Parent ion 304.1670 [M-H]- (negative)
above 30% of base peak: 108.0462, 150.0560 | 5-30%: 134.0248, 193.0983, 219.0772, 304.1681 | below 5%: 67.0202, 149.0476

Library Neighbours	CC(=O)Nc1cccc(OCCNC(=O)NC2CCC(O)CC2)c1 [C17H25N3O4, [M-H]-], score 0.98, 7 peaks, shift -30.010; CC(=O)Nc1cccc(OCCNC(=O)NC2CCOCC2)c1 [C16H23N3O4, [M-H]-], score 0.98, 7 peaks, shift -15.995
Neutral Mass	305.1739
Formula	C16H23N3O3
Smiles	C(CNC(=O)NC1CCCC1)Oc1cccc(NC(C)=O)c1
Instrument	Bruker timsTOF Pro 2
Collision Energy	20/40/60 eV combined
Ccs	172.2
